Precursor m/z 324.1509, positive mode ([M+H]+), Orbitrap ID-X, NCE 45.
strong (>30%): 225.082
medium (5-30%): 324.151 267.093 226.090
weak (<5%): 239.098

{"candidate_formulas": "C13H26ClN3O2S (+0.6 ppm), C19H18FN3O (+0.7 ppm), C12H26N3O3PS (+1.2 ppm), C7H21F3N7O2P (-3.2 ppm), C17H23FNO2P (-4.4 ppm); 19 CHNOPSFCl formulas within 5 ppm", "formula": "C19H18FN3O", "fragments": "267.093 C16H12FN2O+; 226.090 C14H11FN2+; 225.082 C14H10FN2+", "smiles": "O=C(CCc1c(-c2ccc(F)cc2)nc2ccccn12)NC1CC1"}
